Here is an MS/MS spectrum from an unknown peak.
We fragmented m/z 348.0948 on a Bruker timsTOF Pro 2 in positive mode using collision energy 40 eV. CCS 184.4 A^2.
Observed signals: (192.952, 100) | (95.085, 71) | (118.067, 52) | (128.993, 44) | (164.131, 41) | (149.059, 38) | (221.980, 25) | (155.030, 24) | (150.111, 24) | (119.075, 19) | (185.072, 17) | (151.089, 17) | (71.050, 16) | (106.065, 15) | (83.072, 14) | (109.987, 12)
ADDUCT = [M+NH4]+
FORMULA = C14H16ClFN2O2S
SMILES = Clc1cccc(S(=O)(=O)NC(C#N)C2CCCCC2)c1F
